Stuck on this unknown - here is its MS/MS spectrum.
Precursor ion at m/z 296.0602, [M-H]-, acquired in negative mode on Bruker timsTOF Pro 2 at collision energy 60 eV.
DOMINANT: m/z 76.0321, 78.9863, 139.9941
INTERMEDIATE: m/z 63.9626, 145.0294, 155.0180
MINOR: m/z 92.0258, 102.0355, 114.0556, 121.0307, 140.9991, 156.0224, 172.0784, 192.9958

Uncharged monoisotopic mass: 297.0671
PRECURSOR_FORMULA: C13H14NO5S-
Which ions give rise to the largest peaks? 155.0180 C7H7O2S-; 139.9941 C6H4O2S-; 78.9863 CH3O2S-; 76.0321 C6H4-; 63.9626 O2S-
Looking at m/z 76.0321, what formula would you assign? C6H4-
How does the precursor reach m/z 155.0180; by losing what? C6H7NO3
Formula: C13H15NO5S
DBE: 7
Which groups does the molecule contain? carboxylic acid, amide, benzene ring
Q: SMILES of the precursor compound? CS(=O)(=O)c1ccc(C(=O)NCC2(C(=O)O)CC2)cc1
Any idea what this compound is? 1-{[(4-methanesulfonylphenyl)formamido]methyl}cyclopropane-1-carboxylic acid
